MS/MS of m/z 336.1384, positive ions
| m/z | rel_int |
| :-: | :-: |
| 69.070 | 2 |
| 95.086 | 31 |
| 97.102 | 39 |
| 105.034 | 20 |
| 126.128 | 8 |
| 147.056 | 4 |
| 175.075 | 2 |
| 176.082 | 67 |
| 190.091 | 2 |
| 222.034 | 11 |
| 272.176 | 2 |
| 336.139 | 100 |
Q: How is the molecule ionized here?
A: [M+H]+
Q: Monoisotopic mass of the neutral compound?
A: 335.1304
Q: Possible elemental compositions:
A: C24H17NO (+0.3 ppm), C16H21N3O3S (+2.3 ppm), C10H21ClF3N5O2 (-7.4 ppm); 60 CHNOPSFCl formulas within 10 ppm
Q: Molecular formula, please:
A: C16H21N3O3S
Q: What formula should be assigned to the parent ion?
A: C16H22N3O3S+
Q: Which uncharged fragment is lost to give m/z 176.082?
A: C7H12O2S
Q: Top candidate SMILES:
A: O=S(=O)(CC1CCCCC1)NCc1noc(-c2ccccc2)n1
Q: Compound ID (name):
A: 1-cyclohexyl-N-[(5-phenyl-1,2,4-oxadiazol-3-yl)methyl]methanesulfonamide
Q: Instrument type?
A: Bruker timsTOF Pro 2
Q: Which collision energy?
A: 20 eV
Q: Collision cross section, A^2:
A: 182.5
